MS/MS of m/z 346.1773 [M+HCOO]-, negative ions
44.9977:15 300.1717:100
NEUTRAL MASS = 301.1790
FORMULA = C17H23N3O2
FRAGMENTS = 300.1717 C17H22N3O2-
SMILES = CCCCC(=O)NN=C(C)c1cccc(NC(=O)C2CC2)c1
INSTRUMENT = Orbitrap ID-X
COLLISION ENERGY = NCE 20
